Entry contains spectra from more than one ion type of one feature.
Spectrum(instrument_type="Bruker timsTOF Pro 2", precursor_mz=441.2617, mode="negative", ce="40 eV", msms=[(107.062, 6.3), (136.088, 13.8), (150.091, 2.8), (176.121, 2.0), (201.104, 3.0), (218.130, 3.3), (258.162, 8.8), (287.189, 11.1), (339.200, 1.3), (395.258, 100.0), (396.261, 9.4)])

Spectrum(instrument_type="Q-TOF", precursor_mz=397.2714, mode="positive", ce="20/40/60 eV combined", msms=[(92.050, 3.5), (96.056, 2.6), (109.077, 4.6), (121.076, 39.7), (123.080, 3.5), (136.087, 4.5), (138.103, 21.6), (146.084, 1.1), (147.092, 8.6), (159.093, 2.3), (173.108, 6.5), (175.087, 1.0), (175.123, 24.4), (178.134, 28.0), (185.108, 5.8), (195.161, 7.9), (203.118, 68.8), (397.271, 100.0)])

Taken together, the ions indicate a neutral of 396.2635 from 441.2617 as [M+HCOO]-, 396.2641 from 397.2714 as [M+H]+.
Formula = C22H32N6O
Fragments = from the [M+H]+ precursor, 203.118 C12H15N2O+, 178.134 C10H16N3+, 175.123 C11H15N2+, 138.103 C7H12N3+, 121.076 C7H9N2+
Smiles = CCC(NC(=O)C1CCN(c2ccc(C)cn2)CC1)c1nnc2n1CCCCC2
